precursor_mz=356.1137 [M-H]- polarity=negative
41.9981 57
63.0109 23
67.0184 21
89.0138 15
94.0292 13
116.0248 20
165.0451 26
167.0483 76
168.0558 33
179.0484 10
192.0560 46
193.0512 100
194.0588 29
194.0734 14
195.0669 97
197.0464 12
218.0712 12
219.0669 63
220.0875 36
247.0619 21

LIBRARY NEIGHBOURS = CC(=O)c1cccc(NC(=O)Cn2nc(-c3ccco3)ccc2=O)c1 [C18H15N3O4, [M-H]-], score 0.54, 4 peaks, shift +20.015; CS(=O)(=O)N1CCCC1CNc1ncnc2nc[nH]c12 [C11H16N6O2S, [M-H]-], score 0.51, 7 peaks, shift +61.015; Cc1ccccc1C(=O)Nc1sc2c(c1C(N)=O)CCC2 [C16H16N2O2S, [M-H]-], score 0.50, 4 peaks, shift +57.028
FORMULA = C20H15N5O2
FRAGMENTS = 195.0669 C11H7N4-, 193.0512 C11H5N4-, 167.0483 C10H5N3-
GROUPS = amide, pyridine, furan, pyrazole, alkyne
SMILES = C#CCNC(=O)c1cc(-c2cccnc2)nc2c1cnn2Cc1ccco1
INSTRUMENT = Orbitrap ID-X
COLLISION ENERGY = NCE 60%
